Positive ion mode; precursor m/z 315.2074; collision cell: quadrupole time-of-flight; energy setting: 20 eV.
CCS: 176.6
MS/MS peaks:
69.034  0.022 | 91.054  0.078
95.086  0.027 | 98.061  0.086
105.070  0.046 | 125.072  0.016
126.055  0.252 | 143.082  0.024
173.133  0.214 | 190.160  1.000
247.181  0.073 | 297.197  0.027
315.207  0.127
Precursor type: [M+H]+. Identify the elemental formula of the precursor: C19H27N2O2+. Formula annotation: C19H26N2O2. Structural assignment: O=C(CNC(=O)C1CC1)NC1CCCCC1Cc1ccccc1. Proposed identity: N-(2-benzylcyclohexyl)-2-(cyclopropylformamido)acetamide.
